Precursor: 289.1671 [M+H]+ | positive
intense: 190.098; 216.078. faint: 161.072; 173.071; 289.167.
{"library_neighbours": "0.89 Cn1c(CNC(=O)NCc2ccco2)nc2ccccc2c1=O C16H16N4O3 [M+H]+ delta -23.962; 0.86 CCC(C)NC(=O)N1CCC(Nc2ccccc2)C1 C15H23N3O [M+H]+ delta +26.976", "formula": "C15H20N4O2", "groups": "urea, benzene ring, pyrimidine", "smiles": "Cn1c(CNC(=O)NC(C)(C)C)nc2ccccc2c1=O", "instrument": "Bruker timsTOF Pro 2", "collision_energy": "20 eV"}
